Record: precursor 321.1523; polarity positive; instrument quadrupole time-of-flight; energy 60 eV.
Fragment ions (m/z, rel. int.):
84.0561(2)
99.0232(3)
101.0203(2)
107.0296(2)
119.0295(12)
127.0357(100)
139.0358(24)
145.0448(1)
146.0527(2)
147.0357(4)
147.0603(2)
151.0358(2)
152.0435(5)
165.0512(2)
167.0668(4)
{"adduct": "[M+H]+", "formula": "C16H18F2N4O", "smiles": "CN(Cc1ncnn1C)C(=O)C1(c2ccc(F)cc2F)CCC1"}
